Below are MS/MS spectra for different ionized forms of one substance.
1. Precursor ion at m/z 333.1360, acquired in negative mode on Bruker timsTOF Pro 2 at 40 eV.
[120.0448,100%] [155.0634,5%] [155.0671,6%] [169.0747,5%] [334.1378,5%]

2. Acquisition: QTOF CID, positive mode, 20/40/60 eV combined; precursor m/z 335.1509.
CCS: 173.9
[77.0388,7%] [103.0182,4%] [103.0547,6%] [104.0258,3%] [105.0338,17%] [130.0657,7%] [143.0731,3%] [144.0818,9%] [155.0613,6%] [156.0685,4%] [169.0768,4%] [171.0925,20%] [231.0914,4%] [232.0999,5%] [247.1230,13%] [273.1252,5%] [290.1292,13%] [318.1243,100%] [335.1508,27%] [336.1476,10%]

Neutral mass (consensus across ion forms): 334.1433 from 333.1360 as [M-H]-, 334.1436 from 335.1509 as [M+H]+
Anyone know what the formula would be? C19H18N4O2. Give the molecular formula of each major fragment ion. from the [M+H]+ precursor, 318.1243 C19H16N3O2+, 290.1292 C18H16N3O+, 171.0925 C11H11N2+, 105.0338 C7H5O+, 77.0388 C6H5+. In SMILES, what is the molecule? Cn1cc(-c2cccc(CNC(=O)c3ccc(C(N)=O)cc3)c2)cn1. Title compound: N1-{[3-(1-methyl-1H-pyrazol-4-yl)phenyl]methyl}benzene-1,4-dicarboxamide.
